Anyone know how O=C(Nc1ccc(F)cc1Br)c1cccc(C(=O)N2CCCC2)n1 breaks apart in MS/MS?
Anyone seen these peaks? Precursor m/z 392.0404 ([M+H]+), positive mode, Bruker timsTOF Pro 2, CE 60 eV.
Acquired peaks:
High, above 30% of base peak at m/z 266.9569	189.0468	106.0289	78.0348.
Mid, 5-30% at m/z 188.0389	187.9519	175.0874	160.0438	147.0921	119.0608	80.0502	70.0661.
